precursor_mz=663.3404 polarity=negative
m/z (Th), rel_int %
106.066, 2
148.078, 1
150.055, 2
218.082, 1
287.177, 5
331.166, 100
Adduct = [2M-H]-
Neutral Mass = 332.1736
Formula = C18H24N2O4
Fragments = 331.166 C18H23N2O4-; 287.177 C17H23N2O2-
Rdbe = 8
Groups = carboxylic acid, amide, benzene ring
Smiles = Cc1ccc(C(=O)O)cc1NC(=O)CC(C)NC(=O)C1CCCC1
Name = 3-[3-(cyclopentylformamido)butanamido]-4-methylbenzoic acid
Instrument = Bruker timsTOF Pro 2
Collision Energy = 40 eV
Ccs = 255.2
